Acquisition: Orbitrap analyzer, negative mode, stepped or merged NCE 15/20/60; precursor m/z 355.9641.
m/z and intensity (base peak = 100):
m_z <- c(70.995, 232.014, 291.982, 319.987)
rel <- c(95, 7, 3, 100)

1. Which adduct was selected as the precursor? [M+Cl]-
2. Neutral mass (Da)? 320.9950
3. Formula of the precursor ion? C11H7Cl2F3N3OS-
4. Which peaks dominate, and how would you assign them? 319.987 C11H6ClF3N3OS-
5. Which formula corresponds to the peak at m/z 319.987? C11H6ClF3N3OS-
6. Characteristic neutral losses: ClH (hydrogen chloride) to 319.987
7. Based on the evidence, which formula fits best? C11H7ClF3N3OS
8. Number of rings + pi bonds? 8
9. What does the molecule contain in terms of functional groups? amide, benzene ring, trifluoromethyl, aryl chloride
10. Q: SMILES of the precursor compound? Cc1nnsc1C(=O)Nc1cc(C(F)(F)F)ccc1Cl
